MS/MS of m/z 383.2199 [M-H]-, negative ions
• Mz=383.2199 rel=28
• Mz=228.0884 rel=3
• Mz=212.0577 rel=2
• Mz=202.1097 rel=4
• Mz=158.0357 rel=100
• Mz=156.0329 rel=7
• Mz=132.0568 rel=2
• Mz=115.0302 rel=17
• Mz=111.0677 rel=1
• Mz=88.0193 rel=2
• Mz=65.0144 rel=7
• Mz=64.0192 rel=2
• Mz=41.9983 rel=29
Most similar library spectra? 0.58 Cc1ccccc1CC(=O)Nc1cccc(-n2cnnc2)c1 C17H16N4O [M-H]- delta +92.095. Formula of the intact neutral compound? C20H28N6O2. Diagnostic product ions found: 41.9983 = cyanate. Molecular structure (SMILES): CN(C)c1ncn(-c2cccc(NC(=O)N3CCC(C4CCOCC4)C3)c2)n1. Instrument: Orbitrap ID-X, MSn scans merged into one pseudo-MS2. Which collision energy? NCE 20/40/45/60 merged.
